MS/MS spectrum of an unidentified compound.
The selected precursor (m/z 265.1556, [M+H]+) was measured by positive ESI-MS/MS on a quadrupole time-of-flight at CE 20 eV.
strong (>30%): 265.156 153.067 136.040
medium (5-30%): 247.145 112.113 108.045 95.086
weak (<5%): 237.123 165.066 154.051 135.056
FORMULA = C14H20N2O3
SMILES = O=C(NC(CO)C1CCCC1)c1ncoc1C1CC1
